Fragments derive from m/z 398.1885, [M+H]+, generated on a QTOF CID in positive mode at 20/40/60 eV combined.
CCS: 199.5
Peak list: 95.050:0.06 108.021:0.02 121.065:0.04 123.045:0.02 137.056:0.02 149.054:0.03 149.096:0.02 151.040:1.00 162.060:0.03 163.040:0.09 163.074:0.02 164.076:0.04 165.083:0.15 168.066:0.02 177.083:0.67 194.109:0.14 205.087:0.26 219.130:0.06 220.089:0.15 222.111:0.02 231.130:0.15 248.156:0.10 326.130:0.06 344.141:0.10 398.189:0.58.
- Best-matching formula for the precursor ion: C22H25FN3O3+
- For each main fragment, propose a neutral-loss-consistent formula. 344.141 C18H19FN3O3+, 220.089 C11H11FN3O+, 205.087 C12H13O3+, 194.109 C10H13FN3+, 177.083 C10H10FN2+, 165.083 C9H10FN2+, 163.040 C9H7O3+, 151.040 C8H7O3+
- Elemental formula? C22H24FN3O3
- Annotated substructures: amide; methoxy; benzene ring; imidazole; aryl fluoride
- Predicted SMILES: COc1ccc(C(=O)NCCc2nc3c(F)cccc3n2C)c(OCC2CC2)c1
